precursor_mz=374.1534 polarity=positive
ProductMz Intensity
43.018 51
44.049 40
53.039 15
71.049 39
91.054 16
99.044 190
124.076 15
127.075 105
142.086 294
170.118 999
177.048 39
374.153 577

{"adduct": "[M+H]+", "formula": "C19H23N3O3S", "precursor_ion": "C19H24N3O3S+", "smiles": "c1ccc(-c2csc(NC(=O)CN3CCCC(C(=O)OCC)C3)n2)cc1", "instrument": "Orbitrap ID-X, MSn scans merged into one pseudo-MS2", "collision_energy": "stepped or merged NCE 20/30/40/60"}
